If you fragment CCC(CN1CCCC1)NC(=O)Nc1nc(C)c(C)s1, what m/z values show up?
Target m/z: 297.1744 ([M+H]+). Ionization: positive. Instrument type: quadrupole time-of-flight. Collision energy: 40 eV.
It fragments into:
strong (>30%): 126.1284 129.0486 155.0279 169.1341
medium (5-30%): 84.0809 87.0265 97.0894 127.0879
weak (<5%): 70.0654 72.0809 98.0972 124.1123 128.0164
CCS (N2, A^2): 173.2
